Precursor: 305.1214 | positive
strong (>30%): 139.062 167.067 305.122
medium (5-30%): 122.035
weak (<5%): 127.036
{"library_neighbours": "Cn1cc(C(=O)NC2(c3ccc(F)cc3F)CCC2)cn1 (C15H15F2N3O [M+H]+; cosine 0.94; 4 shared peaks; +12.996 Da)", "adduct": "[M+H]+", "formula": "C15H14F2N4O", "fragments": "167.067 C10H9F2+, 139.062 C5H7N4O+, 122.035 C5H4N3O+", "rdbe": "10", "smiles": "Nc1ncncc1C(=O)NC1(c2ccc(F)cc2F)CCC1", "instrument": "Bruker timsTOF Pro 2", "collision_energy": "20 eV", "ccs": "172.1"}
